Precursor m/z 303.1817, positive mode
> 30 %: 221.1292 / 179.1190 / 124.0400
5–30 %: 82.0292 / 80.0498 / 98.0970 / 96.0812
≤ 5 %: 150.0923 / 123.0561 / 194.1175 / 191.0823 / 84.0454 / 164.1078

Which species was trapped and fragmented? [M+H]+. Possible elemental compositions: C8H24ClFN8O (-0.5 ppm), C16H22N4O2 (+0.5 ppm), C16H30OS2 (+2.0 ppm), C10H24F2N4O4 (-7.1 ppm); 17 CHNOPSFCl formulas within 10 ppm. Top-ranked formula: C16H22N4O2. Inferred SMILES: n1oc(C)c(C(=O)N2CCCCC2Cn2cc(C)cn2)c1C. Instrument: Bruker timsTOF Pro 2. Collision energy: 40 eV. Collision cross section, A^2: 171.4.
